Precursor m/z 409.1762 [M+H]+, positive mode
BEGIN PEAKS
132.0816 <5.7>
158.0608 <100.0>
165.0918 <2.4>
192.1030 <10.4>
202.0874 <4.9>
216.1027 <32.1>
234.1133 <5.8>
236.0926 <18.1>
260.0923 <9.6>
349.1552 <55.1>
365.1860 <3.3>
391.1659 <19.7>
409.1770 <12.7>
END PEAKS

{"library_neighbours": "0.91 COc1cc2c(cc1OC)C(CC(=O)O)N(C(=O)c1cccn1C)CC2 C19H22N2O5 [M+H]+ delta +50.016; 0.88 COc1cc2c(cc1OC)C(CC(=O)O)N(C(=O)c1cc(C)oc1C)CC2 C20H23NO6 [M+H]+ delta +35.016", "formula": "C23H24N2O5", "precursor_ion": "C23H25N2O5+", "groups": "carboxylic acid, amide, methoxy, benzene ring, indole", "smiles": "COc1cc2c(cc1OC)C(CC(=O)O)N(C(=O)c1cc3ccccc3n1C)CC2", "instrument": "Bruker timsTOF Pro 2", "collision_energy": "20 eV", "ccs": "203.2"}
